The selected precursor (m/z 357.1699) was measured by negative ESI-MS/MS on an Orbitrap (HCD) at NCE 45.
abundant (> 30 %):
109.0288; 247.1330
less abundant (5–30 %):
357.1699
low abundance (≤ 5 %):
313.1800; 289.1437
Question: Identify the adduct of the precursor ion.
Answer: [M-H]-
Question: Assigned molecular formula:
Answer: C21H26O5
Question: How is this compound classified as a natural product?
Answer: Polyketides > Aromatic polyketides
Question: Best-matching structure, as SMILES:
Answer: O=C(CCCCCCCCc1ccc(O)c(O)c1)c1c(O)cccc1O
Question: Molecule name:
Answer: Malabaricone C
Question: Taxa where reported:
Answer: Myristica fragrans, Myristica malabarica, among others
